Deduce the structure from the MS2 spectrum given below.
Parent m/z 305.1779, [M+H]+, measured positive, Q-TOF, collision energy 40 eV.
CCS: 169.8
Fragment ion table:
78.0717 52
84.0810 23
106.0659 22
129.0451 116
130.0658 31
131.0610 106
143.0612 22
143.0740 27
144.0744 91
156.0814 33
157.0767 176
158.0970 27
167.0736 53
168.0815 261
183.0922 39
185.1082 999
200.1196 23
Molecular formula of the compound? C16H21FN4O
Any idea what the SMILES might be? N#Cc1ccccc1N1CCCC(NC(=O)NCCCF)C1
